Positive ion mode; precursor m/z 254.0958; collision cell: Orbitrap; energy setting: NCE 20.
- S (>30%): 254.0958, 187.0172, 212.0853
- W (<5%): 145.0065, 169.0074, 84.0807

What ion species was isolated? [M+H]+. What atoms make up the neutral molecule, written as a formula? C11H15N3O2S. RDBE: 6. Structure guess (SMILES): O=C(c1csc(NC(C)=O)n1)N1CCCCC1.
